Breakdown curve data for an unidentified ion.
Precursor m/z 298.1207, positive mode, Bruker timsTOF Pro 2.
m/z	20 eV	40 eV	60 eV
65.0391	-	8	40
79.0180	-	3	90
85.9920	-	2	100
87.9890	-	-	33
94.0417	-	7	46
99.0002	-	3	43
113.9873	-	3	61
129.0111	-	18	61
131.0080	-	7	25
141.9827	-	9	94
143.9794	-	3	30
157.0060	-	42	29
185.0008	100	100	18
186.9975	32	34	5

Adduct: [M+H]+
Fragments: 185.0008 C8H6ClO3+; 157.0060 C7H6ClO2+; 129.0111 C6H6ClO+
Formula: C15H20ClNO3
Smiles: COc1cc(C(=O)NC2CC2)cc(Cl)c1OCC(C)C
